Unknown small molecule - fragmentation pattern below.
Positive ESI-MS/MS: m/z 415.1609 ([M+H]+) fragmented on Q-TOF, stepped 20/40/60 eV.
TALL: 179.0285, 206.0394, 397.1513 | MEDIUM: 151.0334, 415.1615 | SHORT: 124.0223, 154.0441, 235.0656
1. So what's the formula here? C21H23FN4O2S
2. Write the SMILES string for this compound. CCc1csc(-n2cc(C(=O)N3CCC(O)(Cc4cccc(F)c4)CC3)cn2)n1
3. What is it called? 1-[1-(4-ethyl-1,3-thiazol-2-yl)-1H-pyrazole-4-carbonyl]-4-[(3-fluorophenyl)methyl]piperidin-4-ol
